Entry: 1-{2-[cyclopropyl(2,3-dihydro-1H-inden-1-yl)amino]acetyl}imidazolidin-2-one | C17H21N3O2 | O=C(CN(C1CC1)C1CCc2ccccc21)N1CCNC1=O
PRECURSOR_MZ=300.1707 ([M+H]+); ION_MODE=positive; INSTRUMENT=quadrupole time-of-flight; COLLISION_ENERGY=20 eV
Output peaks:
70.065   4 C4H8N+ | 87.055   3 C3H7N2O+ | 98.060   10 C5H8NO+ | 117.070   52 C9H9+ | 127.051   30 C5H7N2O2+ | 127.087   4 C6H11N2O+ | 166.098   3 C8H12N3O+ | 184.109   100 C8H14N3O2+
CCS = 165.8
